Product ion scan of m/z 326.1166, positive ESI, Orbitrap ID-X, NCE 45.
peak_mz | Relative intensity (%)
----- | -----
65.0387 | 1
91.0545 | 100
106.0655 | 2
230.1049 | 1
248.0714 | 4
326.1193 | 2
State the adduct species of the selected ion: [M+H]+
Possible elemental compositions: C17H16ClN5 (-0.3 ppm), C8H18F3N3O7 (-1.1 ppm), C14H25ClFNS2 (-2.4 ppm), C16H20ClNO4 (+3.8 ppm), C14H17ClFN5O (-3.8 ppm); 26 CHNOPSFCl formulas within 5 ppm
Formula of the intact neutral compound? C17H16ClN5
Peak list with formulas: 91.0545 C7H7+
Neutral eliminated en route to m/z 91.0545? C10H10ClN5
Proposed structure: Clc1nc(NCc2ccccc2)nc(NCc2ccccc2)n1
